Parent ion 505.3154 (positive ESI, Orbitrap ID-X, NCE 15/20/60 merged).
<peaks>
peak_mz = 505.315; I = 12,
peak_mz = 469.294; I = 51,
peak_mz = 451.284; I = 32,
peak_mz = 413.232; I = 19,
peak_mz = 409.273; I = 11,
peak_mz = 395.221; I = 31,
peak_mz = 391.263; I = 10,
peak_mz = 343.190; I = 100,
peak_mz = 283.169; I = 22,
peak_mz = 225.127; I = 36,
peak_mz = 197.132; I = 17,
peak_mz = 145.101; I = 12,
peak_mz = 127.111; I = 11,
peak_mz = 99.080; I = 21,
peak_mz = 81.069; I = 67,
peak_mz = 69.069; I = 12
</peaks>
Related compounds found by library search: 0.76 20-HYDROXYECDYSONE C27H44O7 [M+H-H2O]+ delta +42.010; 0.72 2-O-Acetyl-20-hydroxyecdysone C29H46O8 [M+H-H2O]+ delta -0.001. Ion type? [M+H-H2O]+. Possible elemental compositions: C19H43F4N8O2P (+0.8 ppm), C22H47Cl2F3N6 (-0.9 ppm), C29H46O8 (-1.1 ppm), C25H45ClF6N2 (+2.2 ppm); 69 CHNOPSFCl formulas within 5 ppm. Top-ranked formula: C29H46O8. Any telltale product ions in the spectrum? 69.069 = prenyl cation. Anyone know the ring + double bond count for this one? 7. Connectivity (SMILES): CC(=O)OC1CC2C(=O)C=C3C(CCC4(C)C(C(C)(O)C(O)CCC(C)(C)O)CCC34O)C2(C)CC1O. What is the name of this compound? 3-O-Acetyl-20-hydroxyecdysone. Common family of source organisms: Asteraceae.
